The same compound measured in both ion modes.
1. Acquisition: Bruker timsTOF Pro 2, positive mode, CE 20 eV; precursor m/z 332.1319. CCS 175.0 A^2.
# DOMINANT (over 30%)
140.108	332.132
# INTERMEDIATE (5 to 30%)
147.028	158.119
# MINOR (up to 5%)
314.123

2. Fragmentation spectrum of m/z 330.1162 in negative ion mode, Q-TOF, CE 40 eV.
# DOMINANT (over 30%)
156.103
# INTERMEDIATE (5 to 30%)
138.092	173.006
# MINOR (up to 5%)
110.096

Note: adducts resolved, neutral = 331.1246 from 332.1319 as [M+H]+; 331.1235 from 330.1162 as [M-H]-.
{"formula": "C18H21NO3S", "fragments": "from the [M+H]+ precursor, 314.123 C18H20NO2S+, 158.119 C8H16NO2+, 147.028 C9H7S+, 140.108 C8H14NO+", "smiles": "C(CC1CCCCN1C(=O)Cc1csc2ccccc12)C(=O)O"}
